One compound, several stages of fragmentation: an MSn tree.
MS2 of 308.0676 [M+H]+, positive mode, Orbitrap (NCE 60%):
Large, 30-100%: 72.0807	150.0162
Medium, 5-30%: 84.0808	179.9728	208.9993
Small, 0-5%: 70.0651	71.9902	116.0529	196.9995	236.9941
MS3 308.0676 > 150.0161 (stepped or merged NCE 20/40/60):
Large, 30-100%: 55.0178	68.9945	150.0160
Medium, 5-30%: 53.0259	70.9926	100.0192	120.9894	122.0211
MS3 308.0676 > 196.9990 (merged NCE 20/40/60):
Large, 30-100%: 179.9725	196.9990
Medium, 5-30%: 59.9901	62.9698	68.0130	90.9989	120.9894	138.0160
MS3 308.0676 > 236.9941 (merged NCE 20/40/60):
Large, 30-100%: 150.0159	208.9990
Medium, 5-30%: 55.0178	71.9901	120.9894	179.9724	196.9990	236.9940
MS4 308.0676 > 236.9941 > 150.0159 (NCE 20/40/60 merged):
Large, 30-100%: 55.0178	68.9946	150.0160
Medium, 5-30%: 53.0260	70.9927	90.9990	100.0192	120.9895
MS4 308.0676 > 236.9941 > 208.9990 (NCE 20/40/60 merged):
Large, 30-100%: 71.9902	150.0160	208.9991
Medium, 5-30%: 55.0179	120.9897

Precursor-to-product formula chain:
C11H13F3N3O2S+ -(C6H9NO)-> C5H4F3N2OS+
C11H13F3N3O2S+ -(C4H9N)-> C7H4F3N2O2S+ -(CO)-> C6H4F3N2OS+
Give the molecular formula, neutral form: C11H12F3N3O2S
Enter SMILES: [nH]1c(C(F)(F)F)cc(=O)nc1SCC(=O)N1CCCC1
